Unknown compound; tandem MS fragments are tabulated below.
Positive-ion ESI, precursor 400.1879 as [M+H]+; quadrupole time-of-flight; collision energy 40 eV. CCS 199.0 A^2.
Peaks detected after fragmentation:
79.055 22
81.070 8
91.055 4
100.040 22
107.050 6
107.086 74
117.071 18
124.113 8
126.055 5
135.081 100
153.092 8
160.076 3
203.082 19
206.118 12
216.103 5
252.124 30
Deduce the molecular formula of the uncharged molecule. C21H25N3O5
In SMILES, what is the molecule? COc1ccc(-c2noc(CCC(=O)N3C(C(=O)O)CC4CCCCC43)n2)cc1
